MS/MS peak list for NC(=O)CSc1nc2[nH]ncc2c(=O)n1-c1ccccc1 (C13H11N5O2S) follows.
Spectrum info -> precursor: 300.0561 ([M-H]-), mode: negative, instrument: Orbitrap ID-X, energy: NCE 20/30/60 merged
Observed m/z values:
Dominant (> 30 %): 226.0725 / 300.0550 [C13H10N5O2S-] / 211.0617 [C11H7N4O-] / 133.0149 [C5HN4O-]
Intermediate (5–30 %): 168.0559 / 181.0182 [C6H5N4OS-] / 135.0306 [C5H3N4O-] / 90.0013 [C2H4NOS-]
